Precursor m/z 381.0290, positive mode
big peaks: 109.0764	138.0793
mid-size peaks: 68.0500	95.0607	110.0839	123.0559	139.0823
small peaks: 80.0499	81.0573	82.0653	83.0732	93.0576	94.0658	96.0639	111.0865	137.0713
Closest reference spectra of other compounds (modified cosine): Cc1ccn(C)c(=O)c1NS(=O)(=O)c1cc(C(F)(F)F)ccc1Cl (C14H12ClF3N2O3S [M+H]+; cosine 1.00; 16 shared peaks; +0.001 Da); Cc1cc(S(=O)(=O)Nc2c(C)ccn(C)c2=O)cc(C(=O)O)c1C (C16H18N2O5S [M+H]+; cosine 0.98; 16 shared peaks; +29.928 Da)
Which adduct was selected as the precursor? [M+H]+
Calc. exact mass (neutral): 380.0209
Candidate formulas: C14H12ClF3N2O3S (+2.1 ppm), C19H9ClN2O5 (+4.5 ppm), C10H19ClFN2O4PS2 (+5.5 ppm), C14H10Cl2N6O3 (+6.8 ppm); 207 CHNOPSFCl formulas within 10 ppm
Which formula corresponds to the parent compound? C14H12ClF3N2O3S
Fragmentation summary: 138.0793 C7H10N2O+; 109.0764 C6H9N2+; 95.0607 C5H7N2+
Present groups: sulfonamide; benzene ring; pyridine; trifluoromethyl; aryl chloride
Structure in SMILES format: Cc1ccn(C)c(=O)c1NS(=O)(=O)c1cc(Cl)cc(C(F)(F)F)c1
Compound: 3-chloro-N-(1,4-dimethyl-2-oxo-1,2-dihydropyridin-3-yl)-5-(trifluoromethyl)benzene-1-sulfonamide
Which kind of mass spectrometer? Bruker timsTOF Pro 2
Collision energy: 60 eV
Collision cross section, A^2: 173.9
